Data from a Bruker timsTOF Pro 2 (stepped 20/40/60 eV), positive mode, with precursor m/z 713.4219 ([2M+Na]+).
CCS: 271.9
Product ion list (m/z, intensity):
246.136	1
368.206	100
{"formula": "C18H27N5O2", "precursor_ion": "C36H54N10NaO4+", "rdbe": "8", "groups": "amide, methoxy, pyrrolidine, pyrimidine", "smiles": "C1CCCCC1=CC(=O)NCC1CC(OC)CN1c1cc(N)ncn1", "name": "N-{[(2R,4R)-1-(6-aminopyrimidin-4-yl)-4-methoxypyrrolidin-2-yl]methyl}-2-cyclohexylideneacetamide"}
